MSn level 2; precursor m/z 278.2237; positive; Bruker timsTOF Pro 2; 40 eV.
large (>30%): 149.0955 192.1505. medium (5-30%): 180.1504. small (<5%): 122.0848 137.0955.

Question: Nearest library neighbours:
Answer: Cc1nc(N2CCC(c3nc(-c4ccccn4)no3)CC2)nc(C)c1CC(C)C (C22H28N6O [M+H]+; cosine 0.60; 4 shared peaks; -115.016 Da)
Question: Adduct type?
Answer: [M+H]+
Question: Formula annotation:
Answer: C16H27N3O
Question: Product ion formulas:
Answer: 192.1505 C11H18N3+; 180.1504 C10H18N3+
Question: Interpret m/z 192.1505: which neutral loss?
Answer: C5H10O
Question: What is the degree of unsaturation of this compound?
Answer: 5
Question: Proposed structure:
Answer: Cc1nc(NCCC2(O)CCC2)nc(C)c1CC(C)C
